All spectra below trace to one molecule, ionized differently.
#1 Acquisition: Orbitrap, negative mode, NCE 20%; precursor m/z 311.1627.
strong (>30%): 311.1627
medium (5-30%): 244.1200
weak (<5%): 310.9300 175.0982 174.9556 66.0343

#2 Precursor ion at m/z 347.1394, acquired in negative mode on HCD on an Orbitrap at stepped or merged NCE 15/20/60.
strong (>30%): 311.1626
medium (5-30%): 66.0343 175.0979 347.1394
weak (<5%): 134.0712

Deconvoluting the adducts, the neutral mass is 312.1700 from 311.1627 as [M-H]-, 312.1700 from 347.1394 as [M+Cl]-.
Formula	C16H20N6O
Fragments	from the [M-H]- precursor, 244.1200 C12H14N5O-, 175.0982 C9H11N4-, 66.0343 C4H4N-
Smiles	Cc1nn(C)c(C)c1-c1cc(C(=O)NCCn2cccc2)[nH]n1
